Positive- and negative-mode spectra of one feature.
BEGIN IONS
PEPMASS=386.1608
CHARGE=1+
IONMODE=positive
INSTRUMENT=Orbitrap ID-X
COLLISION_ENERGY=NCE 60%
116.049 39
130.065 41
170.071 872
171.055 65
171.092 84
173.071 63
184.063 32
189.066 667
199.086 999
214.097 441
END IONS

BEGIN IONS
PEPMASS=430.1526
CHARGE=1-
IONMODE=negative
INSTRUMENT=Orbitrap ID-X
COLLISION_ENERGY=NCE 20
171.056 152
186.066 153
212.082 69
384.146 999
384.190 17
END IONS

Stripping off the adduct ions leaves 385.1535 from 386.1608 as [M+H]+; 385.1544 from 430.1526 as [M+HCOO]-.
1. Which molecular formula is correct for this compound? C22H19N5O2
2. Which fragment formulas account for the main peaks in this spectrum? from the [M+H]+ precursor, 214.097 C12H12N3O+, 199.086 C12H11N2O+, 171.092 C11H11N2+, 171.055 C10H7N2O+, 170.071 C10H8N3+
3. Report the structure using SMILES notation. O=C(NCCn1nc(-c2ccccc2)ccc1=O)c1cc(-c2ccccc2)n[nH]1
